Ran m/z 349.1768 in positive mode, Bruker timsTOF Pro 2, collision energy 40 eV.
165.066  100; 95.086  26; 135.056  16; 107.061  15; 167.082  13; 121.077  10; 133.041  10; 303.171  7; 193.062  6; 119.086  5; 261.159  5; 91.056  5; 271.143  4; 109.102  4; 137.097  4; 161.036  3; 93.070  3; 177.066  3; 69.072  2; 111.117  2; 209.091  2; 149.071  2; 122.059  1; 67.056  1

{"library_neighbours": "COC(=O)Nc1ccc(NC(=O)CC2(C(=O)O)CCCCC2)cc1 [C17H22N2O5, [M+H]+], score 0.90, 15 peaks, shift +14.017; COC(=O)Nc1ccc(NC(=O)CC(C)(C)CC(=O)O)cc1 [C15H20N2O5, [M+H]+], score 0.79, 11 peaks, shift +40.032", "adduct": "[M+H]+", "formula": "C18H24N2O5", "fragments": "303.171 C17H23N2O3+; 167.082 C8H11N2O2+; 165.066 C8H9N2O2+; 135.056 C7H7N2O+; 133.041 C7H5N2O+; 121.077 C7H9N2+; 107.061 C6H7N2+; 95.086 C7H11+", "neutral_losses": "CH2O2 (formic acid (or H2O + CO)) to 303.171", "groups": "carboxylic acid, amide, methoxy, carbamate, benzene ring", "smiles": "COC(=O)Nc1ccc(NC(=O)CC2(C(=O)O)CCCCCC2)cc1"}
